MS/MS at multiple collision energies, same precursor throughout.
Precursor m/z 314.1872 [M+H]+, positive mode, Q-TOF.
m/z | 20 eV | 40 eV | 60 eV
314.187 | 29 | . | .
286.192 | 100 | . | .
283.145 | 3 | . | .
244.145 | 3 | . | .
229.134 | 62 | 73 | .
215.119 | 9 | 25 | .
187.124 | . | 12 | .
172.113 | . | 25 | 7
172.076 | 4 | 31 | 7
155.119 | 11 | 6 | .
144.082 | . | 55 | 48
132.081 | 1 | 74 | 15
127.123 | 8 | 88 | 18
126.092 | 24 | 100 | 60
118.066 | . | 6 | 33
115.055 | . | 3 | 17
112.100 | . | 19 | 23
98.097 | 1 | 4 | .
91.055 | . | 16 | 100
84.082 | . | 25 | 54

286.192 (C17H24N3O+) rules the low-energy spectrum, and 91.055 (C7H7+) rules the high-energy one.
1. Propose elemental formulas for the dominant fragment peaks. 286.192 C17H24N3O+, 229.134 C14H17N2O+, 215.119 C13H15N2O+, 187.124 C12H15N2+, 172.076 C11H10NO+, 155.119 C8H15N2O+, 144.082 C10H10N+, 132.081 C9H10N+
2. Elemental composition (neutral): C18H23N3O2
3. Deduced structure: Cc1ccc(-c2cc(CN3CCN(C)C(=O)C3(C)C)on2)cc1
